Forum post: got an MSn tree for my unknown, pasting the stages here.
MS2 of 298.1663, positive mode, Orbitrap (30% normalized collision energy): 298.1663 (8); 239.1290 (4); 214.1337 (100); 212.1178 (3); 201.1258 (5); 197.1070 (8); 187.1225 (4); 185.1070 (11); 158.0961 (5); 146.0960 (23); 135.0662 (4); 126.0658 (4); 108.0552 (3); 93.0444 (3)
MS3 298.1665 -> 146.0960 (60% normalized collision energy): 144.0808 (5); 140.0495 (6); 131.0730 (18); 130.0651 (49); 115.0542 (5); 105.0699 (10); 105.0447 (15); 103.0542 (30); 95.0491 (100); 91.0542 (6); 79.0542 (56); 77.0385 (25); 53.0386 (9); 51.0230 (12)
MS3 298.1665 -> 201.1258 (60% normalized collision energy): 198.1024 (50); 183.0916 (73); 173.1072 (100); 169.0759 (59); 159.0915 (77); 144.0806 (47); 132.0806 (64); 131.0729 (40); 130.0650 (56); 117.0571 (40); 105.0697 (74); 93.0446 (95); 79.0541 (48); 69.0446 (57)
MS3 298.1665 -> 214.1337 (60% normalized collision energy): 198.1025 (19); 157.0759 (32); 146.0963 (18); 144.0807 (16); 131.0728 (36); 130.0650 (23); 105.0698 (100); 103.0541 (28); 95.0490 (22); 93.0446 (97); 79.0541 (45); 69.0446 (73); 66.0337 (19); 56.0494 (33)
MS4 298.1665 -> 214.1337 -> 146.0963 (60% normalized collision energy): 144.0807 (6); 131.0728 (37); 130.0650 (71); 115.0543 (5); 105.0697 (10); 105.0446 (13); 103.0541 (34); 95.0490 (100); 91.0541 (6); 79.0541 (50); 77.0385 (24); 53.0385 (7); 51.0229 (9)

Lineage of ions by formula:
C16H20N5O+ -(C4H5N2O)-> C12H15N3+
C16H20N5O+ -(C3H4N2O)-> C13H16N3+
Question: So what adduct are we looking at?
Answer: [M+H]+
Question: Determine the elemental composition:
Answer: C16H19N5O
Question: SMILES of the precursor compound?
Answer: c1(C)ccc(C)cc1-n1ncc(NCc2noc(C)n2)c1C
